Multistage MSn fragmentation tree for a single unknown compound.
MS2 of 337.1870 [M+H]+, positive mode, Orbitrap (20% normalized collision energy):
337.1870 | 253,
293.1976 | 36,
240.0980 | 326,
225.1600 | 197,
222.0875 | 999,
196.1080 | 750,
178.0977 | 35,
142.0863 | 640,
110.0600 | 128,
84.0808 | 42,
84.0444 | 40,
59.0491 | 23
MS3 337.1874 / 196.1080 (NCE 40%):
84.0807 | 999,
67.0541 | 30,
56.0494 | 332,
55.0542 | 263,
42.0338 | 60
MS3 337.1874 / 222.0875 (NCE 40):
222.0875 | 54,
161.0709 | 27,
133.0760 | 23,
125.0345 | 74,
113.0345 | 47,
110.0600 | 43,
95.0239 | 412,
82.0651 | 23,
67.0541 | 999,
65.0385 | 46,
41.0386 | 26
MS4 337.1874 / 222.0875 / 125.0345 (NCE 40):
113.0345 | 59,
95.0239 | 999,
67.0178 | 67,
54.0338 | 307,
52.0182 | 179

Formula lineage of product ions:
C16H25N4O4+, minus C7H11NO2 gives C9H14N3O2+
C16H25N4O4+, minus C6H13NO gives C10H12N3O3+, minus C5H7NO gives C5H5N2O2+
1. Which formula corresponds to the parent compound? C16H24N4O4
2. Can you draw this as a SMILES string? CC1CN(C(=O)N2CCC(n3ccc(C(=O)O)n3)CC2)CC(C)O1
